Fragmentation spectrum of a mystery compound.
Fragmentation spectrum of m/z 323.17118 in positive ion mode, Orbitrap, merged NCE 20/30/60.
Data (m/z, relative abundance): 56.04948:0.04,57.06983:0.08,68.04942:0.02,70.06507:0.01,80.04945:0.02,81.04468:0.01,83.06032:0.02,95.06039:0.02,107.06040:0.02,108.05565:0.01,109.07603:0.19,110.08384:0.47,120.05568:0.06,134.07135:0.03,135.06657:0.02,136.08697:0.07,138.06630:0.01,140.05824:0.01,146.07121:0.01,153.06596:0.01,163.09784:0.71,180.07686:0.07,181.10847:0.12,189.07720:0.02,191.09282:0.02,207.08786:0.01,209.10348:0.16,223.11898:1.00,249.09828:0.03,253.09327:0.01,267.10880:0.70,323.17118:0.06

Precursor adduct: [M+H]+
Q: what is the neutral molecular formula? C15H22N4O4
Compound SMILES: COC(=O)c1cncc(N2CCN(C(=O)OC(C)(C)C)CC2)n1
